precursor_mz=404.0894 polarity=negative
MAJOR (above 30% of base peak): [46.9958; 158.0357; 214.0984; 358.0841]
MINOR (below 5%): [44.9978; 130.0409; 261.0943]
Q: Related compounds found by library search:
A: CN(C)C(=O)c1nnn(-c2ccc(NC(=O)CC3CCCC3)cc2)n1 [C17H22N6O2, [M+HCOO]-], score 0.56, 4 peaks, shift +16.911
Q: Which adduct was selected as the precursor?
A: [M+HCOO]-
Q: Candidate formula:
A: C15H16F3N3O2S
Q: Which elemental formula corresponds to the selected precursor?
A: C16H17F3N3O4S-
Q: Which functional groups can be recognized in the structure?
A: amide, thioether, benzene ring, trifluoromethyl
Q: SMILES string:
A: CSCC(C)(C)C(=O)Nc1ccc(-c2noc(C(F)(F)F)n2)cc1
Q: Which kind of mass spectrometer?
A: Orbitrap ID-X, MSn scans merged into one pseudo-MS2
Q: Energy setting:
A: NCE 15/20/40/60 merged
